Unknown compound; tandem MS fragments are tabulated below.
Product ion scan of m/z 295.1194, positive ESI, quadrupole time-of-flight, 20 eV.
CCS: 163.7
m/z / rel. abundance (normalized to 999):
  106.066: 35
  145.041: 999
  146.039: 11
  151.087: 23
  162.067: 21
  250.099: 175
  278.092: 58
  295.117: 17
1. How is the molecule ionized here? [M+H]+
2. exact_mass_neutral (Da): 294.1117
3. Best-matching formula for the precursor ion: C16H15N4O2+
4. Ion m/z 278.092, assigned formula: C16H12N3O2+
5. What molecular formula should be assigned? C16H14N4O2
6. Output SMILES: NC(=O)Cc1ccc(NC(=O)c2n[nH]c3ccccc23)cc1
